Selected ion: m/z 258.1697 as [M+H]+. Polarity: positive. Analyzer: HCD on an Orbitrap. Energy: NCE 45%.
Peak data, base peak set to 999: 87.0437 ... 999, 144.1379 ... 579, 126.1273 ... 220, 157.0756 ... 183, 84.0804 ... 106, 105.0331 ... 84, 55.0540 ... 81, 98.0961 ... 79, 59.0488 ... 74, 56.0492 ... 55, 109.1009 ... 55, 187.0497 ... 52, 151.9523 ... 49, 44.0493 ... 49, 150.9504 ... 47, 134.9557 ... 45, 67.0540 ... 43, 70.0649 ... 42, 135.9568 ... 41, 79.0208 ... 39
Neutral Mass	257.1627
Precursor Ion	C13H24NO4+
Fragments	144.1379 C8H18NO+; 126.1273 C8H16N+; 105.0331 C7H5O+; 98.0961 C6H12N+; 87.0437 C4H7O2+; 84.0804 C5H10N+; 59.0488 C3H7O+; 55.0540 C4H7+
Diagnostic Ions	84.0804 = tetrahydropyridinium (piperidine type)
Formula	C13H23NO4
Rdbe	3
Groups	amide; alcohol; piperidine
Smiles	CCC1(CO)CCN(C(=O)C2COCCO2)CC1
